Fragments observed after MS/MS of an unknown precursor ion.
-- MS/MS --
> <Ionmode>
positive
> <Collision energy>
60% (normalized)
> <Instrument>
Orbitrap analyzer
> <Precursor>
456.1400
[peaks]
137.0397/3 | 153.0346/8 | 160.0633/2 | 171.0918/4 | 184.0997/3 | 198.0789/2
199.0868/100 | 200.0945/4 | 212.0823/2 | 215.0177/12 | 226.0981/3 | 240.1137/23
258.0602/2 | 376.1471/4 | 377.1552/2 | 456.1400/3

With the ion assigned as [M+H]+, the free molecule has mass 456.1400 - 1.0073 = 455.1327.
136 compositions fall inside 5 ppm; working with C23H22FN3O4S (+2.7 ppm; RDBE 14).
Annotated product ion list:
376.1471 C22H22N3OS+, loss of CHFO3
240.1137 C14H14N3O+, loss of C9H9FO3S
215.0177 C9H8FO3S+, loss of C14H15N3O
199.0868 C12H11N2O+, loss of C11H12FNO3S
171.0918 C11H11N2+, loss of C12H12FNO4S
Substructure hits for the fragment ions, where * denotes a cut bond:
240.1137 *N1CCOc2ccc(-c3ccc(N)nc3)cc2C1
215.0177 *C(=O)c1ccc(S(C)(=O)=O)c(F)c1C
171.0918 *c1ccc(-c2ccc(N)nc2)cc1*
Solution: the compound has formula C23H22FN3O4S and SMILES Cc1c(C(=O)N2CCOc3ccc(-c4ccc(N)nc4)cc3C2)ccc(S(C)(=O)=O)c1F.
